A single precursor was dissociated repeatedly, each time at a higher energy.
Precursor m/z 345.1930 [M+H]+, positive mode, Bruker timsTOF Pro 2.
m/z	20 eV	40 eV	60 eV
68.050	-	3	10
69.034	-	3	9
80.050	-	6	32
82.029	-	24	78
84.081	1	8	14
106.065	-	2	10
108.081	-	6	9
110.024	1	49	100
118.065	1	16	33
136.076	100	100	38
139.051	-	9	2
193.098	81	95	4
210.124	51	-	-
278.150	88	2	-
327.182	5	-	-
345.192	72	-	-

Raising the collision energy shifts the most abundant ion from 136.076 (C8H10NO+) to 110.024 (C5H4NO2+).
Fragment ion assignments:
278.150 C14H20N3O3+; 210.124 C10H16N3O2+; 193.098 C10H13N2O2+; 136.076 C8H10NO+; 118.065 C8H8N+; 110.024 C5H4NO2+; 106.065 C7H8N+; 84.081 C5H10N+
Which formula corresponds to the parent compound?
C18H24N4O3
Molecular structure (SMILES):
Cc1cc(C(=O)N2CCCC(NC(=O)CCCn3cccc3)C2)on1
